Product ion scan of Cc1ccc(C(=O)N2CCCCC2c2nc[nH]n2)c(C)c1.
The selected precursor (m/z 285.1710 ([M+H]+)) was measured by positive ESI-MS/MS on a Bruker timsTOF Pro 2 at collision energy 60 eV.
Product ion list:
133.0661, 179 C9H9O+ | 105.0705, 999 C8H9+ | 103.0547, 390 C8H7+ | 79.0549, 387 | 77.0392, 434 C6H5+
Ion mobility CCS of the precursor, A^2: 165.4
